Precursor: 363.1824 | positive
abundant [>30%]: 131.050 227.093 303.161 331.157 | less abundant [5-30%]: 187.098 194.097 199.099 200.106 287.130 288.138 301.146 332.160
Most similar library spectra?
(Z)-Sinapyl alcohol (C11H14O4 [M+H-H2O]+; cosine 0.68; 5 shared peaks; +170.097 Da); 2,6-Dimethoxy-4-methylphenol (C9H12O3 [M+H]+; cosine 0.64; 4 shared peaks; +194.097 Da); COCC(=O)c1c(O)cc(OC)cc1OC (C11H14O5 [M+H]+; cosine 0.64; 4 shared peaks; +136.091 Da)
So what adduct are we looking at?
[M+H]+
What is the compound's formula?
C21H22N4O2
Calculated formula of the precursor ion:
C21H23N4O2+
Peak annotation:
331.157 C20H19N4O+, 303.161 C19H19N4+, 131.050 C9H7O+
Best-matching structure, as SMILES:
COCc1cccc(CC(=O)Nc2cccc(-c3nc(C4CC4)n[nH]3)c2)c1
Instrument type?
Bruker timsTOF Pro 2
CE:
40 eV
CCS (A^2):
189.0
